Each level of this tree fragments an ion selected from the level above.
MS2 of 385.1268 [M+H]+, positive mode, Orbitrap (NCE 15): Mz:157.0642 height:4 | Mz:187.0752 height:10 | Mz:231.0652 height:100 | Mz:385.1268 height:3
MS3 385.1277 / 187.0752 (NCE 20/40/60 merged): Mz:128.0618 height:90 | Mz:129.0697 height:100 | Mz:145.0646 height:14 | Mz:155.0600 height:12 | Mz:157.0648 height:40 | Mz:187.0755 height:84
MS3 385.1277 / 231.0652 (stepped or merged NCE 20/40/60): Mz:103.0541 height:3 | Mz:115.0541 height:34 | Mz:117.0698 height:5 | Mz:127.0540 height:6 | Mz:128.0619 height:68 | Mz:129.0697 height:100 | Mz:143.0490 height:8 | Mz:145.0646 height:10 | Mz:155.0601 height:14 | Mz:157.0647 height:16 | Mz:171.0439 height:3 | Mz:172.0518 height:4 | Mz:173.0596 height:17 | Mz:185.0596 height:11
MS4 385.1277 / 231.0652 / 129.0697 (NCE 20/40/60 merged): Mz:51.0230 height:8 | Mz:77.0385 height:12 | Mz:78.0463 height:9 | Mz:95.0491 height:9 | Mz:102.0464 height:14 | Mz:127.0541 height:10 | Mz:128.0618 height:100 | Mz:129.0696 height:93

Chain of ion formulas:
C21H21O7+, minus C9H10O5 gives C12H11O2+
C21H21O7+, minus C8H10O3 gives C13H11O4+, minus C3H2O4 gives C10H9+
1. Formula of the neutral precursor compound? C21H20O7
2. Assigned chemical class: Lignan lactones
3. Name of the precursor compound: 4'-Demethyldeoxypodophyllotoxin
4. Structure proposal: COc1cc(C2c3cc4c(cc3CC3COC(=O)C32)OCO4)cc(OC)c1O
5. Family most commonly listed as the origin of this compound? Berberidaceae
